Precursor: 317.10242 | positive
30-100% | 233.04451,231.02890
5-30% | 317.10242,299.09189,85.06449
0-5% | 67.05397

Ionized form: [M+H]+. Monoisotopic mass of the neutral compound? 316.0947. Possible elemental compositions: C8H18F2N6OS2 (0.0 ppm), C8H18FN4O6P (+1.1 ppm), C17H16O6 (+1.4 ppm), C11H9FN10O (+2.1 ppm), C9H14FN8O2P (-3.1 ppm); 32 CHNOPSFCl formulas within 5 ppm. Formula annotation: C17H16O6. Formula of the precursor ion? C17H17O6+. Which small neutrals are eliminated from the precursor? H2O (water) to 299.09189. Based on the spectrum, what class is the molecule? Furanocoumarins. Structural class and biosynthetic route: Shikimates and Phenylpropanoids; Coumarins; Furocoumarins. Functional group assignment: alcohol; methoxy; benzene ring; furan. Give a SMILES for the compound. C=C(C)C(O)COc1c2ccoc2c(OC)c2oc(=O)ccc12. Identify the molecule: Apaensin. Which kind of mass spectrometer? Orbitrap ID-X. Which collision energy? NCE 15%.
